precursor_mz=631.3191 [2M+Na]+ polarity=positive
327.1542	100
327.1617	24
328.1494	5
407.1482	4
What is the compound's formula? C14H20N6O2
MS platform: Bruker timsTOF Pro 2
Energy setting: 40 eV
Collision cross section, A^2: 239.9
